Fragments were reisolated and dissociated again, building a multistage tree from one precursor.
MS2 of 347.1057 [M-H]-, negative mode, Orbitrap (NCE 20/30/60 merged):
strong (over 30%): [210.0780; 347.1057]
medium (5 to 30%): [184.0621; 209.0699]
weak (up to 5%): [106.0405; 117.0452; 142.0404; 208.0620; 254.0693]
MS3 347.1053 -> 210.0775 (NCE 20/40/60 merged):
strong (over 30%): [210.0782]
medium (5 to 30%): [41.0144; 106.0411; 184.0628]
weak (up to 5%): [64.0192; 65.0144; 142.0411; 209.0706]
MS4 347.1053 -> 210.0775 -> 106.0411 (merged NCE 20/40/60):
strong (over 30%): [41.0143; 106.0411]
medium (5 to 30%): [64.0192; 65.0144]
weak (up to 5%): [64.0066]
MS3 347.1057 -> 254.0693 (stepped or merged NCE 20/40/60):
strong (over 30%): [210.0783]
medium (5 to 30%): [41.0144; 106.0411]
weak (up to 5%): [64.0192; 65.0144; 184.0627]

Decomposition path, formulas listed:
C18H12FN6O- -(C7H4FNO)-> C11H8N5-
1. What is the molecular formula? C18H13FN6O
2. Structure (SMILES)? Cc1c(C(=O)Nc2ccc(F)cc2)cnc2nc(-c3cccnc3)nn12
